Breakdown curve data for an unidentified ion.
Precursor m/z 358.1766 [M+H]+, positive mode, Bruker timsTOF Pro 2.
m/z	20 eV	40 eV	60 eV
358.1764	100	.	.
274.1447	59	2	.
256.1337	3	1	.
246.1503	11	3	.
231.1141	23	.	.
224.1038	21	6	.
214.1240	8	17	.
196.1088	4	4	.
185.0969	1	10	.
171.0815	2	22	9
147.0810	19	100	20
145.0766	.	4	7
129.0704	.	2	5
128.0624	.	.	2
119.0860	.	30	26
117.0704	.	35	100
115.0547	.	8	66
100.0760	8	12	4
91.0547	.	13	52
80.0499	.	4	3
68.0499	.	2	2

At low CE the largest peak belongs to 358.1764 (C19H24N3O4+); by high CE, 117.0704 (C9H9+) is largest.
- Key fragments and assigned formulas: 274.1447 C16H20NO3+, 246.1503 C15H20NO2+, 224.1038 C10H14N3O3+, 214.1240 C14H16NO+, 147.0810 C10H11O+, 119.0860 C9H11+, 117.0704 C9H9+, 115.0547 C9H7+
- So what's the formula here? C19H23N3O4
- Deduced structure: O=C(COc1ccc2c(c1)CCC2)N1CC(OC)CC1c1nnc(C)o1
